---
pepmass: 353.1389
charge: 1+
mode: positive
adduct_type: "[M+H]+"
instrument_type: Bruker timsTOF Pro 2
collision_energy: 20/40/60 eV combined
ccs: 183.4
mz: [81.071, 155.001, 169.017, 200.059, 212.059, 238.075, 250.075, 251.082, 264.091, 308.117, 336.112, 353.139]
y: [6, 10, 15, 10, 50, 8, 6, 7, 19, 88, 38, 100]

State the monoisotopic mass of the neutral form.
352.1302
Determine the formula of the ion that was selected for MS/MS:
C16H22ClN4O3+
Propose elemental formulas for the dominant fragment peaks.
336.112 C16H19ClN3O3+, 308.117 C15H19ClN3O2+, 264.091 C13H15ClN3O+, 238.075 C11H13ClN3O+, 212.059 C9H11ClN3O+, 200.059 C8H11ClN3O+, 169.017 C7H6ClN2O+, 155.001 C6H4ClN2O+
Formula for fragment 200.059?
C8H11ClN3O+
Detected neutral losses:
H3N (ammonia) to 336.112; CH3NO (formamide (or NH3 + CO)) to 308.117
Identify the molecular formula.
C16H21ClN4O3
Determine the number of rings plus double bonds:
8
What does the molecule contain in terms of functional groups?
amide, aniline nitrogen, pyridine, pyrrolidine, aryl chloride
SMILES:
CN(C)C(=O)c1cnc(N2CC3COCCC3(C(N)=O)C2)c(Cl)c1
